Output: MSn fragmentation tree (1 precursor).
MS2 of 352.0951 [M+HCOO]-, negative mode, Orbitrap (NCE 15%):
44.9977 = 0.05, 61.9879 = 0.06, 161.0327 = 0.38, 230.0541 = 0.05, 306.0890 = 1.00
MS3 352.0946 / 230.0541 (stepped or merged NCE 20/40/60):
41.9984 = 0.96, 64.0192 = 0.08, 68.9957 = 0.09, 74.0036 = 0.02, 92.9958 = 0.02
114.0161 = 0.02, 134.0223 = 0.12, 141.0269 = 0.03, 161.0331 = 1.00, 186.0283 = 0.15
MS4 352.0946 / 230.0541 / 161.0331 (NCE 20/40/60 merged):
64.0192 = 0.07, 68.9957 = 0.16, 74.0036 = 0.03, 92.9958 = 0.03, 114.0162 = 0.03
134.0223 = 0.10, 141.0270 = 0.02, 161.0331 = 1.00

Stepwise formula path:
C13H17F3N3O3S-, minus C4H10O2S gives C9H7F3N3O-, minus C3H3NO gives C6H4F3N2-
- Composition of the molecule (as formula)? C12H16F3N3OS
- SMILES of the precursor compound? CC(C)SCCNC(=O)Nc1cc(C(F)(F)F)ccn1
